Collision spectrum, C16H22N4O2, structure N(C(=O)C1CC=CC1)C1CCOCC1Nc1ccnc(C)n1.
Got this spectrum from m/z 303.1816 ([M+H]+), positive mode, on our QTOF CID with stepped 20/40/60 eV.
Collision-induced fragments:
83.0495   5, 95.0613   5, 100.0766   5, 110.0722   20, 122.0722   9, 136.0881   7, 162.1034   6, 164.0829   10, 192.1140   22, 209.1402   10, 285.1710   8, 303.1823   100
